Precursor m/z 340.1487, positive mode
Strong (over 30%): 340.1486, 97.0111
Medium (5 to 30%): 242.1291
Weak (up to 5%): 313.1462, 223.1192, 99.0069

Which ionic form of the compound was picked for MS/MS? [M+H]+. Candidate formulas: C19H21N3OS (+2.6 ppm), C9H22FN9S2 (-2.8 ppm), C10H21N5O8 (+7.1 ppm); 50 CHNOPSFCl formulas within 10 ppm. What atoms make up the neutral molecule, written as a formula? C19H21N3OS. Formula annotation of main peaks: 242.1291 C14H16N3O+; 97.0111 C5H5S+. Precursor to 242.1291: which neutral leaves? C5H6S. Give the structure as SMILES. N#Cc1ccc(C(=O)NCC2CCN(Cc3cccs3)CC2)cc1. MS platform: Bruker timsTOF Pro 2. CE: 20 eV. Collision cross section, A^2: 185.3.
